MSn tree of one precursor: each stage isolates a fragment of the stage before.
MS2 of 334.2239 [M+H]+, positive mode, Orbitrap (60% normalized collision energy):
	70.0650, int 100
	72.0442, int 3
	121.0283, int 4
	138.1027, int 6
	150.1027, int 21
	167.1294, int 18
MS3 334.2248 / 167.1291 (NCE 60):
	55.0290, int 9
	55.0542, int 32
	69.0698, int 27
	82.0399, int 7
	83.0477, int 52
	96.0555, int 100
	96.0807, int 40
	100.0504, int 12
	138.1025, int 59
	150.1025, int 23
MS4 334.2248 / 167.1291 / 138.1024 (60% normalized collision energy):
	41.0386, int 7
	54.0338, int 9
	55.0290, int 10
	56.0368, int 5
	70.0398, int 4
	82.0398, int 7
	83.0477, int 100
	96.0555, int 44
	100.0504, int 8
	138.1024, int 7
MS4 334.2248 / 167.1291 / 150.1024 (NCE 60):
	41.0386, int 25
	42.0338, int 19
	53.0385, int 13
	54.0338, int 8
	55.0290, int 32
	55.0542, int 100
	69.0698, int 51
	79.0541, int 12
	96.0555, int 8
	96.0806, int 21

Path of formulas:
C17H28N5O2+, minus C9H13NO2 gives C8H15N4+, minus CH3N gives C7H12N3+
C17H28N5O2+, minus C9H13NO2 gives C8H15N4+, minus H3N gives C8H12N3+
1. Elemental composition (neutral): C17H27N5O2
2. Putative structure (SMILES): N1(C(=O)CCC)CCCC1C(=O)NCc1nnc2n1CCCCC2
